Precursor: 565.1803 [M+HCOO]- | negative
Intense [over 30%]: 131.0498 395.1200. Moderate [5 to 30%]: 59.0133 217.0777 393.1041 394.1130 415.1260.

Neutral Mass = 520.1821
Formula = C26H27F3N2O6
Precursor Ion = C27H28F3N2O8-
Groups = amide; alcohol; benzene ring; indole; aryl fluoride
Name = Tezacaftor
Smiles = CC(C)(CO)c1cc2cc(NC(=O)C3(c4ccc5c(c4)OC(F)(F)O5)CC3)c(F)cc2n1CC(O)CO
Instrument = Orbitrap ID-X
Collision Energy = NCE 60
